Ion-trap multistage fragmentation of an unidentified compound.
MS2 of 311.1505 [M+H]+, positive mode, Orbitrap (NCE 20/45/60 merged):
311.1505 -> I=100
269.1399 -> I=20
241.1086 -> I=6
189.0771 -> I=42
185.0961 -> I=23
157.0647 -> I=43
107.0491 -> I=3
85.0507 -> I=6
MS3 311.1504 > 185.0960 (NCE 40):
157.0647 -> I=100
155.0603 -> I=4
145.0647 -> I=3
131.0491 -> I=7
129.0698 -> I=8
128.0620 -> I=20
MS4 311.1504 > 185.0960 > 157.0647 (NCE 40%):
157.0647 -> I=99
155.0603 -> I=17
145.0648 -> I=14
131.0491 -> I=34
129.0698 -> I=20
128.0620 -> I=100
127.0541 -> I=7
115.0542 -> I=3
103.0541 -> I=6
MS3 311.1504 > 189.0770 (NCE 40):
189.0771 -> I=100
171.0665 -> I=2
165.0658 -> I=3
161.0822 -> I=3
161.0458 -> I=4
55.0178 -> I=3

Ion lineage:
C17H19N4O2+ -(C4H6N4O)-> C13H13O+ -(C2H4)-> C11H9O+
C17H19N4O2+ -(C8H10O)-> C9H9N4O+
FORMULA: C17H18N4O2
SMILES: CCOc1ccc(C2C3=C(CCCC3=O)Nc3ncnn32)cc1
